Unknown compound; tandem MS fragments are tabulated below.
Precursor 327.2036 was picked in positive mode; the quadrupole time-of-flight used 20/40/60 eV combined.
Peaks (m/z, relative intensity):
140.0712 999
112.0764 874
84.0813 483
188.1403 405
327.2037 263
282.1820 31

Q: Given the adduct [M+H]+, what is the neutral mass? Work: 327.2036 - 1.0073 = 326.1963 Da.
Candidate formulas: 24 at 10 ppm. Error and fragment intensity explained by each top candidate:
C15H26N4O4 +2.8 ppm, 100%
C13H23FN8O -4.8 ppm, 85%
C20H26N2O2 -9.5 ppm, 85%
With C15H26N4O4, the peak at m/z 188.1403 becomes C8H18N3O2+; with C20H26N2O2 it stays unassigned.
Record: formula C15H26N4O4; mass accuracy +2.8 ppm; RDBE 5; chosen by fragment support.
Which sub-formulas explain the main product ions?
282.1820 C14H24N3O3+, loss of formamide (or NH3 + CO) (CH3NO)
188.1403 C8H18N3O2+, loss of C7H9NO2
140.0712 C7H10NO2+, loss of C8H17N3O2
112.0764 C6H10NO+, loss of C9H17N3O3
84.0813 C5H10N+, loss of C10H17N3O4; tetrahydropyridinium (piperidine type)
Pretty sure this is CN(CC(N)=O)CC1CN(C(=O)CN2CCCCC2=O)CCO1 - formula checks out as C15H26N4O4.
